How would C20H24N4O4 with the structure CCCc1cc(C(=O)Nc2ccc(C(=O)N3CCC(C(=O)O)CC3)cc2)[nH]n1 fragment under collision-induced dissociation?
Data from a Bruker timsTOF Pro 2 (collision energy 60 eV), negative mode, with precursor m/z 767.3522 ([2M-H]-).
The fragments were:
185.1077:2 296.1761:20 339.1825:4 340.1668:56 383.1728:100
CCS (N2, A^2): 236.8
